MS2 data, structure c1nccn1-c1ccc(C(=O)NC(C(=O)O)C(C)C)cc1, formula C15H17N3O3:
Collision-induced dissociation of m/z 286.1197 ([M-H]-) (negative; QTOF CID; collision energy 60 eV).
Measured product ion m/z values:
mass/charge|Relative|annotation
67.0309|100|C3H3N2-
120.0457|7|C7H6NO-
143.0632|35|C9H7N2-
